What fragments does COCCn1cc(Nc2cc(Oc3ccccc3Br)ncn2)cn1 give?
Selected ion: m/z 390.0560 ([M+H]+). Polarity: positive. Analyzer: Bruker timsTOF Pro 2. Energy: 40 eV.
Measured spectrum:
Large [>30%]: 390.056 [C16H17BrN5O2+], 277.993, 305.004, 332.014 [C13H11BrN5O+], 331.018, 314.988 [C13H8BrN4O+]
Medium [5-30%]: 304.003, 124.051 [C5H6N3O+], 181.961, 164.083, 160.052, 192.077, 170.048 [C8H4N5+], 358.031 [C15H13BrN5O+], 302.995, 198.987, 252.091 [C13H10N5O+], 288.985, 341.004 [C15H10BrN4O+], 317.003
CCS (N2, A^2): 187.6
